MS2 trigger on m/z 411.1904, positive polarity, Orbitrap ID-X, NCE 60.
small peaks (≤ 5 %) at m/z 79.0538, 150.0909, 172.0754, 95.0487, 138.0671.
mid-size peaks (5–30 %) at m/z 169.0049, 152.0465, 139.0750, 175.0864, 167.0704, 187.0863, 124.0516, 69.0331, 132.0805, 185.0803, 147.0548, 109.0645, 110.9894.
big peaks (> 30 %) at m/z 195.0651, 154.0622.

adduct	[M+H]+
fragments	195.0651 C10H11O4+, 154.0622 C8H10O3+, 152.0465 C8H8O3+
formula	C23H26N2O5
rdbe	12
smiles	COc1cc(C(=O)Nc2ccc3c(c2)N(C(=O)C2CC2)CCC3)cc(OC)c1OC
